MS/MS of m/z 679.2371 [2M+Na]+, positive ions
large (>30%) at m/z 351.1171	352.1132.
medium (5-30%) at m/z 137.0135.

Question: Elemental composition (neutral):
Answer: C18H20N2O2S
Question: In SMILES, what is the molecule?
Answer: CC1(C)CC2(CC2C(=O)NCc2nccs2)c2ccccc2O1
Question: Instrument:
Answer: Bruker timsTOF Pro 2
Question: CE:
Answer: 60 eV
Question: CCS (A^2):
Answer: 252.7
